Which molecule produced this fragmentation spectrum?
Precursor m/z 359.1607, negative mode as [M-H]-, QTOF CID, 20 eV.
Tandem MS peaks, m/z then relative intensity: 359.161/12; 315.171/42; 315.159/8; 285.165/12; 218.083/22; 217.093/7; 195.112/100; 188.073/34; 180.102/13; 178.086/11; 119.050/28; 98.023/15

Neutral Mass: 360.1685
Precursor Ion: C19H23N2O5-
Fragments: 315.171 C18H23N2O3-; 195.112 C10H15N2O2-; 188.073 C11H10NO2-
Neutral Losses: CO2 (carbon dioxide) to 315.171
Formula: C19H24N2O5
Rdbe: 9
Groups: carboxylic acid; amide; lactam; methoxy; benzene ring
Smiles: COc1ccc(CNC(=O)C2CC(=O)N(C3CCCC3)C2)cc1C(=O)O
